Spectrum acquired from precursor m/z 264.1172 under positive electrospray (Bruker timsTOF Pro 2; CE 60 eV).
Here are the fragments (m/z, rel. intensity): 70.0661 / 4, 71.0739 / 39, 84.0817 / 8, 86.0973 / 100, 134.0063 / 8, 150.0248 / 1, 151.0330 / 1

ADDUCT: [M+H]+
FORMULA: C13H17N3OS
SMILES: CCC(C(=O)Nc1nccc2sccc12)N(C)C
